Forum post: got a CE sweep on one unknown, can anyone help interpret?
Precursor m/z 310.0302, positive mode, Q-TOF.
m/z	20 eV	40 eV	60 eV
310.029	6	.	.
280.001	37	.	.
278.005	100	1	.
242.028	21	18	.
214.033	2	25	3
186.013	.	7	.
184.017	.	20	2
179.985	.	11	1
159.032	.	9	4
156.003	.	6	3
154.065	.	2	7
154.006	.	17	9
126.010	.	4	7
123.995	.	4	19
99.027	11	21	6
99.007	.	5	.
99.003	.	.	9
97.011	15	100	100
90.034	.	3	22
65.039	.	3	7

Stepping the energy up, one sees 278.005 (C13H9ClNO2S+) lose its lead to 97.011 (C5H5S+).
Adduct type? [M+H]+
Write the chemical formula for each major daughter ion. 278.005 C13H9ClNO2S+, 242.028 C13H8NO2S+, 214.033 C12H8NOS+, 184.017 C8H7ClNO2+, 179.985 C8H3ClNO2+, 154.006 C7H5ClNO+, 123.995 C6H3ClN+, 99.027 C5H7S+
What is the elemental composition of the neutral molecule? C14H12ClNO3S
SMILES: COC(=O)c1ccc(Cl)c(NC(=O)Cc2cccs2)c1
